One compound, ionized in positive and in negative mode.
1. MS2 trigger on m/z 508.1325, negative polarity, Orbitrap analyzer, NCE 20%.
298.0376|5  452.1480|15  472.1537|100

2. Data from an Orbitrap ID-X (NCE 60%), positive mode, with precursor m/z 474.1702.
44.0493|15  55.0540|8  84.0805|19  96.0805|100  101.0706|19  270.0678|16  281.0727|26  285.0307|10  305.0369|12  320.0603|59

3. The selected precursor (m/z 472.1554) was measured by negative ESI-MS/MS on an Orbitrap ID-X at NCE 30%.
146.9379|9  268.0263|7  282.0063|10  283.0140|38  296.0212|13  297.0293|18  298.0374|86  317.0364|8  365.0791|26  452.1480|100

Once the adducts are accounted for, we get 473.1631 from 508.1325 as [M+Cl]-, 473.1629 from 474.1702 as [M+H]+, 473.1627 from 472.1554 as [M-H]-.
Q: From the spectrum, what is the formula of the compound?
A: C23H25ClFN5O3
Q: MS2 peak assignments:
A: from the [M+H]+ precursor, 320.0603 C15H12ClFN3O2+, 101.0706 C4H9N2O+, 96.0805 C6H10N+, 84.0805 C5H10N+, 44.0493 C2H6N+
Q: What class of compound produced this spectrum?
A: Carboxylic acids and derivatives / Amino acids, peptides, and analogues
Q: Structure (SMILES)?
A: CNC(=O)CN1CCC(Oc2cc3c(Nc4cccc(Cl)c4F)ncnc3cc2OC)CC1
Q: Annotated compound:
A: Sapitinib
